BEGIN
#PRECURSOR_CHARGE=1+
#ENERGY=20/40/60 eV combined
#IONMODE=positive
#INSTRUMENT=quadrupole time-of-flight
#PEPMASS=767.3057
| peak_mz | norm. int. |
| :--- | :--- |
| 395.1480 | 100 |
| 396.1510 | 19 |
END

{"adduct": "[2M+Na]+", "neutral_mass": "372.1586", "formula": "C22H20N4O2", "fragments": "395.1480 C22H20N4NaO2+"}
